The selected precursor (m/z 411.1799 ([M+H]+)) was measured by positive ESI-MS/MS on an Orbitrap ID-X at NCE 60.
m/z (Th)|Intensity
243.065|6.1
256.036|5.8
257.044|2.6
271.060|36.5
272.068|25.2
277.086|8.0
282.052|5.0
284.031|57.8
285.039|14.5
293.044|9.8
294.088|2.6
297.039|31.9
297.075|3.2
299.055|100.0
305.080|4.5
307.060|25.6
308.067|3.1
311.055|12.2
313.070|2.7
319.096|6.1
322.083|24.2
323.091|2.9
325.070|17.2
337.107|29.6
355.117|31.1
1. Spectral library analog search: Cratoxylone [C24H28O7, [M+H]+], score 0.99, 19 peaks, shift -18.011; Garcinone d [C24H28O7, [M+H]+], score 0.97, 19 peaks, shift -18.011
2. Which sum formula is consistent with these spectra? C24H26O6
3. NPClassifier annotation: Shikimates and Phenylpropanoids > Xanthones
4. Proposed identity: 1-Isomangostin
5. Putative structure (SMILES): COc1c(O)cc2oc3cc(O)c4c(c3c(=O)c2c1CC=C(C)C)OC(C)(C)CC4
6. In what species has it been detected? Garcinia mangostana
